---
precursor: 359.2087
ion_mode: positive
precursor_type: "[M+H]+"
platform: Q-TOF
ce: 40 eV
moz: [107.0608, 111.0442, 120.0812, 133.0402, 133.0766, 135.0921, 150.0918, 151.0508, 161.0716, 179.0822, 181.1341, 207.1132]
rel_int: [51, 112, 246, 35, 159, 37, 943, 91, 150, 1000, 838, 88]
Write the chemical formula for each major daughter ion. 181.1341 C10H17N2O+, 179.0822 C9H11N2O2+, 150.0918 C9H12NO+, 133.0766 C8H9N2+, 120.0812 C8H10N+. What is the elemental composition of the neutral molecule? C19H26N4O3. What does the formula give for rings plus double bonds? 9. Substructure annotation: amide, methoxy, pyridine, imidazole. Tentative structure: COc1c(C)cnc(CN(C)C(=O)C2CCCOC2c2ncc[nH]2)c1C.
